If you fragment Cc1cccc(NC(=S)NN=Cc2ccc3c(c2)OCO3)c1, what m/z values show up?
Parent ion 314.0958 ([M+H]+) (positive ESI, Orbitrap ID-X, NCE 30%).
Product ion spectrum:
mzs = [108.0806,121.0283,133.0759,148.0391,149.0471,150.0548,165.0482,165.0659,207.0223,280.1082,314.0959]
intensities = [100,2,7,98,57,50,3,10,67,3,3]
